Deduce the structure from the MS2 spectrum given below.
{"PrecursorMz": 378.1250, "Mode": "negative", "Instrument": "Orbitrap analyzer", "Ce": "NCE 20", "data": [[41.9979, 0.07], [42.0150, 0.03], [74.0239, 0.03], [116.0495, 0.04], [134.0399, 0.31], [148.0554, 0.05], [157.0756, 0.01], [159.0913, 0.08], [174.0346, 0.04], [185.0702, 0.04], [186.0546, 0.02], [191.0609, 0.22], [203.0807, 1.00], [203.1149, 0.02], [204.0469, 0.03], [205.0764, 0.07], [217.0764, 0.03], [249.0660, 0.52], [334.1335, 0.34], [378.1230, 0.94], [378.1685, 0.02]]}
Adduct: [M-H]-. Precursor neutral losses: CO2 (carbon dioxide) to 334.1335. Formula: C21H18FN3O3. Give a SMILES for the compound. O=C(Cn1ccc2ccc(F)cc21)NC(Cc1c[nH]c2ccccc12)C(=O)O.
